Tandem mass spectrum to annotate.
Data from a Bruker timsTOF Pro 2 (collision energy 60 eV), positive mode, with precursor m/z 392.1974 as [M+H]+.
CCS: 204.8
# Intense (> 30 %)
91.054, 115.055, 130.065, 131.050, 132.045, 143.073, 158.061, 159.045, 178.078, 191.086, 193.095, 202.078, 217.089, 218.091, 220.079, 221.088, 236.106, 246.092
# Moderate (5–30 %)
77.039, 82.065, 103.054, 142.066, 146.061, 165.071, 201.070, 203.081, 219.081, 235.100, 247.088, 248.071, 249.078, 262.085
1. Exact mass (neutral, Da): 391.1896
2. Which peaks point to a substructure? 91.054 = benzyl/tropylium
3. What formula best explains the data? C23H25N3O3
4. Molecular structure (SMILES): NC(=O)C1CCN(Cc2cccc(NC(=O)C3=Cc4ccccc4OC3)c2)CC1
